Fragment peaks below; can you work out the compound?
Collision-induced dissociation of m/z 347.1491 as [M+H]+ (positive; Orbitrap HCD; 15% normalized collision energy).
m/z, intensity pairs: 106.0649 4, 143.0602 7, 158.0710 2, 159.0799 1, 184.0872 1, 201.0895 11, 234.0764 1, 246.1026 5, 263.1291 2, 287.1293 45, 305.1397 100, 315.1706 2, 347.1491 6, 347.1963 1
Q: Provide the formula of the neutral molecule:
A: C20H18N4O2
Q: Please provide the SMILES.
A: CC(=O)N1c2nc(-c3ccccc3)cn2N(C(C)=O)C1c1ccccc1
